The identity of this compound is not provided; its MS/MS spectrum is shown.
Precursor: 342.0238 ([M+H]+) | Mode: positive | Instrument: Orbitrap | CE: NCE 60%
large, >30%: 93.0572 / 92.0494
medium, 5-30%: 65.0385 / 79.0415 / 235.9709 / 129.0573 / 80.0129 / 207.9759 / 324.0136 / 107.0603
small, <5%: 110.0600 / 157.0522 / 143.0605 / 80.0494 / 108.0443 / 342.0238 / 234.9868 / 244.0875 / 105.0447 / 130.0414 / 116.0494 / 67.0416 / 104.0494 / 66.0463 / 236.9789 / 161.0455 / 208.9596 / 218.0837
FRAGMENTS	324.0136 C16H11BrN3+, 143.0605 C9H7N2+, 93.0572 C6H7N+, 92.0494 C6H6N+, 80.0129 C4H2NO+, 79.0415 C5H5N+
FORMULA	C16H12BrN3O
GROUPS	benzene ring, pyridine, aryl bromide
SMILES	O=c1ccc(-c2cccc(Br)c2)nn1Cc1cccnc1
